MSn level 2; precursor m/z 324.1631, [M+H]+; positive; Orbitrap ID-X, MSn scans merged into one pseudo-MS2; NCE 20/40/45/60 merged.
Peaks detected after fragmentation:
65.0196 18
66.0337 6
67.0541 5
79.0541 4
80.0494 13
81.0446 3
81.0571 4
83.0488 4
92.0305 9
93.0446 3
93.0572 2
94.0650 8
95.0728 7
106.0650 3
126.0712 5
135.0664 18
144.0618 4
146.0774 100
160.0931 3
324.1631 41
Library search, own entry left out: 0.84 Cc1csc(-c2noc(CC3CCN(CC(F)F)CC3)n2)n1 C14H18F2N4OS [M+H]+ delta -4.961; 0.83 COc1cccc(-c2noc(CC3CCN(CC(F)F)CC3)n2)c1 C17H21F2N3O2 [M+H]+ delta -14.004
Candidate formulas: C15H19F2N5O (+0.2 ppm), C15H27F2NS2 (+1.6 ppm), C14H26FNO4S (-2.6 ppm), C18H18FN5 (+3.7 ppm), C10H19F6N5 (+4.2 ppm); 14 CHNOPSFCl formulas within 5 ppm
What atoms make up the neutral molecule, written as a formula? C15H19F2N5O
What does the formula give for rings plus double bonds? 8
Deduced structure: Cc1cncnc1-c1noc(CC2CCN(CC(F)F)CC2)n1
